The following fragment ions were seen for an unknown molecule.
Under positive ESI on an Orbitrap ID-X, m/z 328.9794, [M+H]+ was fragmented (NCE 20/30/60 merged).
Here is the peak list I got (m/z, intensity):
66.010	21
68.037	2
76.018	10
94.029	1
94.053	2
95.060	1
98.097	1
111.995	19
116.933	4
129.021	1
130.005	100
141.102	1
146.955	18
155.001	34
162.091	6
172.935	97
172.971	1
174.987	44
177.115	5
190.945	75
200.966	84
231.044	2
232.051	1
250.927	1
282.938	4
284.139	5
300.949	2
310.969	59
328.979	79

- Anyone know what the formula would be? C11H10BrClN4O
- Structure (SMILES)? n1cc(Cl)ccc1NC(=O)c1c(Br)cnn1CC
